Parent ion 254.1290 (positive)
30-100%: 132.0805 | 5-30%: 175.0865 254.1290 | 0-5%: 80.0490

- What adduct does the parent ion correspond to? [M+H]+
- Candidate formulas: C7H17ClFN7 (-0.3 ppm), C15H15N3O (+0.8 ppm), C7H19N5O3S (+3.4 ppm), C12H16FN3O2 (-3.7 ppm)
- Predicted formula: C15H15N3O
- Write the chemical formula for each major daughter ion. 175.0865 C10H11N2O+, 132.0805 C9H10N+
- Identify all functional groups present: amide; pyridine
- Annotated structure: O=C(NCc1ccc(C2CC2)nc1)c1ccccn1
- Which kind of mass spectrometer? Orbitrap ID-X
- Which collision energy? NCE 30
